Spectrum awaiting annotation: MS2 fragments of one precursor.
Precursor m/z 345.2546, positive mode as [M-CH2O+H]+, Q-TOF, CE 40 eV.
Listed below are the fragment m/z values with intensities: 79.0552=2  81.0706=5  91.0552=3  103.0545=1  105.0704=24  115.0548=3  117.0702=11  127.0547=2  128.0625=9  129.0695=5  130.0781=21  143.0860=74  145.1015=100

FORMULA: C22H34N2O3
NAME: N-{[4-(2-methylphenyl)oxan-4-yl]methyl}-3-(2-methylpropoxy)pyrrolidine-1-carboxamide
SMILES: Cc1ccccc1C1(CNC(=O)N2CCC(OCC(C)C)C2)CCOCC1
